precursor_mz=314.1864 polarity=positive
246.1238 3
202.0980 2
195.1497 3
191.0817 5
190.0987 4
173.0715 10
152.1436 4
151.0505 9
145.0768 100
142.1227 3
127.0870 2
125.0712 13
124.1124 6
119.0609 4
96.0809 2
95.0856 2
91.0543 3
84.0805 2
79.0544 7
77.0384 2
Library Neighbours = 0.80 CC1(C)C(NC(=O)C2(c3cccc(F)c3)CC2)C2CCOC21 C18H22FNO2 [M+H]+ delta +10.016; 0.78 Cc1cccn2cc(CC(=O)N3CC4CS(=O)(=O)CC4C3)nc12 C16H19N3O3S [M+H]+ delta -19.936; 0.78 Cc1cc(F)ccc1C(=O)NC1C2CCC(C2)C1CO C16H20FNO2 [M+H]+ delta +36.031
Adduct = [M+H]+
Formula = C18H23N3O2
Groups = amide, alcohol, pyridine, piperidine, imidazole
Smiles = Cc1cccn2cc(CC(=O)N3CCC(O)CC34CCC4)nc12
Instrument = Bruker timsTOF Pro 2
Collision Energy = 40 eV
Ccs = 177.5
